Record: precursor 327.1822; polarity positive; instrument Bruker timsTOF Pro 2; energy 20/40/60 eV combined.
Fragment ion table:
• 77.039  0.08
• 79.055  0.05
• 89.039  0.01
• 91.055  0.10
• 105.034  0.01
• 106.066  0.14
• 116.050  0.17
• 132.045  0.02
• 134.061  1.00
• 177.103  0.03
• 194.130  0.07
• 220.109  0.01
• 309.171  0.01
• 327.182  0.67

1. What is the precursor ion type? [M+H]+
2. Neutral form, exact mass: 326.1743
3. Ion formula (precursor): C18H23N4O2+
4. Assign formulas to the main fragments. 194.130 C10H16N3O+; 177.103 C10H13N2O+; 134.061 C8H8NO+; 116.050 C8H6N+; 106.066 C7H8N+; 91.055 C7H7+; 79.055 C6H7+; 77.039 C6H5+
5. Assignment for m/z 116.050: C8H6N+
6. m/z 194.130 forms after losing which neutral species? C8H7NO
7. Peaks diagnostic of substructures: 77.039 = phenyl
8. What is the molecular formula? C18H22N4O2
9. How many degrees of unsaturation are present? 10
10. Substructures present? amide; aniline nitrogen; benzene ring; pyridine; morpholine
11. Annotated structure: O1CCN(c2cccc(CNC(=O)c3ccccc3NC)n2)CC1
12. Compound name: 2-(methylamino)-N-{[6-(morpholin-4-yl)pyridin-2-yl]methyl}benzamide
